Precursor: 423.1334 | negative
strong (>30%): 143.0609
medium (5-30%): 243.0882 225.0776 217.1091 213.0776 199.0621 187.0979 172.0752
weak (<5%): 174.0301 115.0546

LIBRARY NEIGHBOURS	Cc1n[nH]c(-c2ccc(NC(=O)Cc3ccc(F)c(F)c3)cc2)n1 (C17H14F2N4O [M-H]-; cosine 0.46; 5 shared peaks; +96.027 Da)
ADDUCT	[M+Cl]-
FORMULA	C21H20N6O2
SMILES	O=C(Nc1ccc2nc(N3CCOCC3)[nH]c2c1)c1cn[nH]c1-c1ccccc1
NAME	N-[2-(morpholin-4-yl)-1H-1,3-benzodiazol-5-yl]-3-phenyl-1H-pyrazole-4-carboxamide
INSTRUMENT	Orbitrap ID-X
COLLISION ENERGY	NCE 60
